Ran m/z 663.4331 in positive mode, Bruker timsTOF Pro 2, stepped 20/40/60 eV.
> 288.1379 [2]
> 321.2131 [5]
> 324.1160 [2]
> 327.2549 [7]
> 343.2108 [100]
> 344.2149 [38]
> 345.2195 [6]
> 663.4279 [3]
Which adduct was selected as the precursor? [2M+Na]+
What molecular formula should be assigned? C17H28N4O2
